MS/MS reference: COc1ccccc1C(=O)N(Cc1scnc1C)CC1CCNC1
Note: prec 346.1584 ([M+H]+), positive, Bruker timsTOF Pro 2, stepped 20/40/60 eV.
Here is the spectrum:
strong (>30%): 112.022 [C5H6NS+] 135.045 [C8H7O2+] 235.144 [C13H19N2O2+] 346.159 [C18H24N3O2S+]
medium (5-30%): 77.039 [C6H5+] 82.065 [C5H8N+] 85.011 233.129 [C13H17N2O2+]
